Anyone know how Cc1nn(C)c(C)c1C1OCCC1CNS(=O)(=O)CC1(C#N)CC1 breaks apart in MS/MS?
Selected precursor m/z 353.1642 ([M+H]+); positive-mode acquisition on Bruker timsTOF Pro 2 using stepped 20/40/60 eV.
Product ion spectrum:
83.0500 = 146; 109.0769 = 81; 111.0925 = 168; 137.1080 = 85; 173.0388 = 99; 179.1186 = 96; 243.0804 = 45; 353.1646 = 1000
